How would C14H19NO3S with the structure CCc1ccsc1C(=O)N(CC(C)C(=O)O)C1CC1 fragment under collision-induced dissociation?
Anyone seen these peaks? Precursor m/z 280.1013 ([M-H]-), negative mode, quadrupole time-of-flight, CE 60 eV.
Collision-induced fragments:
|M/Z|norm. int.|
|---:|---:|
|82.996|100|
|85.011|15|
|96.002|24|
|111.028|68|
